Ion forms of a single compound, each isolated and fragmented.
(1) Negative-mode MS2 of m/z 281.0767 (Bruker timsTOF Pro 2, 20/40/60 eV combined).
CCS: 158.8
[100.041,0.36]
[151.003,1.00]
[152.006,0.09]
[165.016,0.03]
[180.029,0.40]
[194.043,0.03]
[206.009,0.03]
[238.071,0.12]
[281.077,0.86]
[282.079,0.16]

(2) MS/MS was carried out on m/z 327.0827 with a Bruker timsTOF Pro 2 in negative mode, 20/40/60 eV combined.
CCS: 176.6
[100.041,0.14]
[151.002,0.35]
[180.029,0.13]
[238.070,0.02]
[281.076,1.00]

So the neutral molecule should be 282.0840 from 281.0767 as [M-H]-; 282.0845 from 327.0827 as [M+HCOO]-.
{"formula": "C13H15FN2O2S", "fragments": "from the [M-H]- precursor, 206.009 C10H5FNOS-; 180.029 C9H7FNS-; 151.003 C8H4FS-; 100.041 C4H6NO2-", "smiles": "C(NC(=O)NCc1cc2cc(F)ccc2s1)C(C)O", "name": "1-[(5-fluoro-1-benzothiophen-2-yl)methyl]-3-[(2R)-2-hydroxypropyl]urea"}
